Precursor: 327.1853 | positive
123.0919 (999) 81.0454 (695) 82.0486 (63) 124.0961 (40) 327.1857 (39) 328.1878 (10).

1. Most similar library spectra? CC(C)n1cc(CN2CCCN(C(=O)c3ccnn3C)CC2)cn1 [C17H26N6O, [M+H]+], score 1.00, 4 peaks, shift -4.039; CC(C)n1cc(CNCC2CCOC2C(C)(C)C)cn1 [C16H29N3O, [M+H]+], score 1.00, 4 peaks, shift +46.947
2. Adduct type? [M+H]+
3. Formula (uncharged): C15H26N4O2S
4. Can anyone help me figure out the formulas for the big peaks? 123.0919 C7H11N2+; 81.0454 C4H5N2+
5. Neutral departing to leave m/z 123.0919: C8H16N2O2S
6. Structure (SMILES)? C1CN(C2CCS(=O)(=O)C2)CCN1Cc1cnn(C(C)C)c1
7. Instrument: Bruker timsTOF Pro 2
8. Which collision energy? stepped 20/40/60 eV
9. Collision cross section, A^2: 176.9
